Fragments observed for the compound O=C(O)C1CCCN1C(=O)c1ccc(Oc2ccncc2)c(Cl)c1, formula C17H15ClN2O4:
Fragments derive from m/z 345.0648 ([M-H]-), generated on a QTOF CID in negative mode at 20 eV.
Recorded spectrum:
strong (>30%): 265.0987 [C16H13N2O2-]
medium (5-30%): 204.0219 [C11H7ClNO-] 301.0742 [C16H14ClN2O2-] 345.0648 [C17H14ClN2O4-]
weak (<5%): 237.1030 [C15H13N2O-]
Collision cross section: 186.8
